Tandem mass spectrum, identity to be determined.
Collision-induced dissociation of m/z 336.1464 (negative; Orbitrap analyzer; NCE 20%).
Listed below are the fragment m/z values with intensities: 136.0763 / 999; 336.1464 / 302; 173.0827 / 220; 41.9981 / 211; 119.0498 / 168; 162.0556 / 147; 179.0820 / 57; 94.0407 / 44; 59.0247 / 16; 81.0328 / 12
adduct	[M-H]-
formula	C18H19N5O2
rdbe	12
groups	phenol; urea; benzene ring; pyridine; pyrazole
smiles	O=C(NCCc1ccc(O)cc1)Nc1ccn(Cc2ccccn2)n1
